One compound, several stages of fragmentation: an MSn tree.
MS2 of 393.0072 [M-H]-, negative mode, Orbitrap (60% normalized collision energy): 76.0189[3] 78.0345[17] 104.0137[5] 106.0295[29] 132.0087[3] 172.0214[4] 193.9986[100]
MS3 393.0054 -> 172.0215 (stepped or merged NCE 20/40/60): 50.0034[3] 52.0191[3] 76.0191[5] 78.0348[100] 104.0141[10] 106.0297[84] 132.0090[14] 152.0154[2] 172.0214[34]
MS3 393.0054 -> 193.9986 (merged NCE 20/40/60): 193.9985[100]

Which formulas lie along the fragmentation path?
C15H7ClF5N2O3- -(C8H3ClF3NO)-> C7H4F2NO2-
C15H7ClF5N2O3- -(C8H3F2NO3)-> C7H4ClF3N-
Proposed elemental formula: C15H8ClF5N2O3
2D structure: O=C(Nc1ccc2c(c1)OC(F)(F)O2)Nc1ccc(Cl)c(C(F)(F)F)c1
